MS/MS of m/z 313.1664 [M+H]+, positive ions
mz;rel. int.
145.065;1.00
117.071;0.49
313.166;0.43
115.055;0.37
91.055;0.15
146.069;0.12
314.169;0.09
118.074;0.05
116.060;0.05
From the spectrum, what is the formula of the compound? C17H20N4O2. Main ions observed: 145.065 C10H9O+, 117.071 C9H9+, 115.055 C9H7+. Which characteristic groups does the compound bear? amide; benzene ring; morpholine. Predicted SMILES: Cn1cnnc1C1CN(C(=O)c2cccc3c2CCC3)CCO1. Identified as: 4-(2,3-dihydro-1H-indene-4-carbonyl)-2-(4-methyl-4H-1,2,4-triazol-3-yl)morpholine. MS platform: Bruker timsTOF Pro 2. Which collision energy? 20/40/60 eV combined. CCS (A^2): 171.7.
